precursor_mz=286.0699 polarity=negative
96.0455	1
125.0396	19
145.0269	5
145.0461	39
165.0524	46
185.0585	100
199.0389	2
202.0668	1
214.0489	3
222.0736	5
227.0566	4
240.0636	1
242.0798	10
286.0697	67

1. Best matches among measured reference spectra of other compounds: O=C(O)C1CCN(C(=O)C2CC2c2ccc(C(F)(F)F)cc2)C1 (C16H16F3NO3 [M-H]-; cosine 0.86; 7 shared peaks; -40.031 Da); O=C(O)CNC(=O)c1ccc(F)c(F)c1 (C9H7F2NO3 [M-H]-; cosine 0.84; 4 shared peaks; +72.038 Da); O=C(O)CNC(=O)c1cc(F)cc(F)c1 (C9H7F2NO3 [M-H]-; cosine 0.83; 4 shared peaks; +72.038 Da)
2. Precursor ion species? [M-H]-
3. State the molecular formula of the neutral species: C13H12F3NO3
4. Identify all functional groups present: carboxylic acid; lactam; benzene ring; trifluoromethyl
5. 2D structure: CN1C(=O)CC(C(=O)O)C1c1ccc(C(F)(F)F)cc1
6. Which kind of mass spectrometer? Bruker timsTOF Pro 2
7. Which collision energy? stepped 20/40/60 eV
8. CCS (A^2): 163.9
